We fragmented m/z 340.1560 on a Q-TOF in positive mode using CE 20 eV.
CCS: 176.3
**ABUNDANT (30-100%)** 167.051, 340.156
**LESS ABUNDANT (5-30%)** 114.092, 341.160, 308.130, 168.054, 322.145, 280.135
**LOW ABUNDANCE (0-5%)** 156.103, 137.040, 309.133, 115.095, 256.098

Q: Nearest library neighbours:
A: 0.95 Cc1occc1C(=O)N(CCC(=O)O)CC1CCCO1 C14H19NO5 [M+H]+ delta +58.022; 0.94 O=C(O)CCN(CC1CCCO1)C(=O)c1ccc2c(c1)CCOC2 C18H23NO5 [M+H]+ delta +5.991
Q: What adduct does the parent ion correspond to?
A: [M+H]+
Q: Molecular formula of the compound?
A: C17H22FNO5
Q: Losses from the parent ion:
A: CH4O (methanol) to 308.130
Q: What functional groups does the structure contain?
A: carboxylic acid, amide, methoxy, benzene ring, aryl fluoride
Q: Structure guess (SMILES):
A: c1(COC)cc(C(=O)N(CCC(=O)O)CC2CCCO2)ccc1F
Q: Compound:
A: 3-{1-[4-fluoro-3-(methoxymethyl)phenyl]-N-[(oxolan-2-yl)methyl]formamido}propanoic acid
